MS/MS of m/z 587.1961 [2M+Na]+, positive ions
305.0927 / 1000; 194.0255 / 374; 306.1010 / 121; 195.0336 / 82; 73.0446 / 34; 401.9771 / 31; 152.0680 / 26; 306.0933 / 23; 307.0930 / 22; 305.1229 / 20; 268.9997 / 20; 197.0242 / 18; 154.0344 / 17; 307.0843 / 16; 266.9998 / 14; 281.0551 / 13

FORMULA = C13H18N2O3S
SMILES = C1CN(C(=O)CCc2csc(C)n2)C(C)(C(=O)O)C1
INSTRUMENT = Bruker timsTOF Pro 2
COLLISION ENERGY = stepped 20/40/60 eV
CCS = 223.5
